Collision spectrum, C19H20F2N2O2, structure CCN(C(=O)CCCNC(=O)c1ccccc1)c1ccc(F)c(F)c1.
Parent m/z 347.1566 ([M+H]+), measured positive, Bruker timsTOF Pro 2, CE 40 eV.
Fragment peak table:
HIGH [30-100%]: m/z 105.0337
MID [5-30%]: m/z 77.0386	226.1043	156.0261
LOW [0-5%]: m/z 184.0577	225.1193
Collision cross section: 183.3
